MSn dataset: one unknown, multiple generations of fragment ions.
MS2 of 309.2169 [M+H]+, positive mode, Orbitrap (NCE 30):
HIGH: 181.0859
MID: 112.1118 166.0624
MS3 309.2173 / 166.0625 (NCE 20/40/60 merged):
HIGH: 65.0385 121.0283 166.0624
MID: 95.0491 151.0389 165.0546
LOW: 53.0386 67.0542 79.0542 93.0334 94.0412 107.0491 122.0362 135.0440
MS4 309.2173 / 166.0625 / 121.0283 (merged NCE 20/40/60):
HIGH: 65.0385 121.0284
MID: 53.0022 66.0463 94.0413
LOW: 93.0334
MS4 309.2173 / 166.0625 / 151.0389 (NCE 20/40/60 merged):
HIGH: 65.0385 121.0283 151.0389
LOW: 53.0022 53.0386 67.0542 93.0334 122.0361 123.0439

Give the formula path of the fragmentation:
C17H29N2O3+, minus C8H19N2 gives C9H10O3+, minus C2H5O gives C7H5O2+
C17H29N2O3+, minus C8H19N2 gives C9H10O3+, minus CH3 gives C8H7O3+
Molecular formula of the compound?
C17H28N2O3
Compound:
1-(1-ethylpyrrolidin-2-yl)-N-(2,3,4-trimethoxybenzyl)methanamine
Assigned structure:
CCN1CCCC1CNCc1ccc(OC)c(OC)c1OC
